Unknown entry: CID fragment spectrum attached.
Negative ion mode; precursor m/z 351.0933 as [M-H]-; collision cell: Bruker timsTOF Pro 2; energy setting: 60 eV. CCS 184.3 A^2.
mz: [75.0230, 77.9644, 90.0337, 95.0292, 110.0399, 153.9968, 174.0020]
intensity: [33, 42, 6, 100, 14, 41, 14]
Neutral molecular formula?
C15H17FN4O3S
Substructures:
lactam; sulfonamide; benzene ring; pyrazole; aryl fluoride
What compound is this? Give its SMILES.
Cn1nccc1C1NC(=O)CCC1NS(=O)(=O)c1ccccc1F
